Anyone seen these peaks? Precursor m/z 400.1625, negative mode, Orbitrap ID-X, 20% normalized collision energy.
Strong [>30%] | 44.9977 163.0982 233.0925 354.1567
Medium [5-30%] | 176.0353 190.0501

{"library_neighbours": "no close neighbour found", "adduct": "[M+HCOO]-", "neutral_mass": "355.1644", "candidate_formulas": "C18H21N5O3 (-0.4 ppm), C12H27Cl2N7O (-3.1 ppm), C13H21F4N5O2 (+3.3 ppm); 23 CHNOPSFCl formulas within 5 ppm", "formula": "C18H21N5O3", "precursor_ion": "C19H22N5O5-", "fragments": "354.1567 C18H20N5O3-; 233.0925 C12H13N2O3-; 190.0501 C10H8NO3-; 176.0353 C9H6NO3-", "neutral_losses": "CH2O2 (formic acid from the adduct) to 354.1567", "groups": "amide; methoxy; benzene ring", "smiles": "n1nc2n(c1C1CC1)CCN(C(=O)CNC(=O)c1ccccc1OC)C2"}
